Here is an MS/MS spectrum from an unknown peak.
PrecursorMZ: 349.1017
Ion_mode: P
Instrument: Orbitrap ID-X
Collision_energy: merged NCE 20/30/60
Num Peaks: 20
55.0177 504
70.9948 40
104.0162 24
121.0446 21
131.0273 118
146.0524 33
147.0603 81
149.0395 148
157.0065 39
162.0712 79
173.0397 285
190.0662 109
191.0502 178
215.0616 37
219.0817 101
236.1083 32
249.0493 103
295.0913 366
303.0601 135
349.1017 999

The [M+H]+ assignment implies a neutral mass of 349.1017 - 1.0073 = 348.0944 Da.
Accurate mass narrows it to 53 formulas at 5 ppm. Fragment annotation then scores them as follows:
C17H17FN2O3S +0.1 ppm, 100%
C8H19F2N6O3PS -0.2 ppm, 99%
C9H19ClF2N6O2S -0.7 ppm, 91%
C10H17FN8OS2 -1.9 ppm, 90%
C11H18FN6O2PS +3.1 ppm, 100%
Tie-break: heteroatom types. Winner C17H17FN2O3S (+0.1 ppm, RDBE 10); runner-up C11H18FN6O2PS needs more element kinds.
Sub-formulas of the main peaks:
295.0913 C14H16FN2O2S+, loss of C3H2O
191.0502 C11H8FO2+, loss of C6H10N2OS
173.0397 C11H6FO+, loss of C6H12N2O2S
149.0395 C9H6FO+, loss of C8H12N2O2S
55.0177 C3H3O+, loss of C14H15FN2O2S
Fragment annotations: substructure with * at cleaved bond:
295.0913 *SC1=NC(C)=C(C(=O)OCC)C(c2cccc(F)c2)N1*
55.0177 *CCC(*)=O
Pretty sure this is CCOC(=O)C1=C(C)N=C2SCCC(=O)N2C1c1cccc(F)c1 - formula checks out as C17H17FN2O3S.
